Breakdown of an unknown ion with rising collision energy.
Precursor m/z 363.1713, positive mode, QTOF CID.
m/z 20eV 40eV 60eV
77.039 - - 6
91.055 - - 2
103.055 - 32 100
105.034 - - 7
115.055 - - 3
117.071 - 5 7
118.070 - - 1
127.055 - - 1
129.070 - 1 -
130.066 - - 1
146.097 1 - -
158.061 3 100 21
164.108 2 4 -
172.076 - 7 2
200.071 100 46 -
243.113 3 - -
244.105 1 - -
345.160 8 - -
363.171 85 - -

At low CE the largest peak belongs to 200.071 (C12H10NO2+); by high CE, 103.055 (C8H7+) is largest.
adduct	[M+H]+
formula	C22H22N2O3
smiles	O=C(CCc1ncc(-c2ccccc2)o1)N1CCOC(c2ccccc2)C1
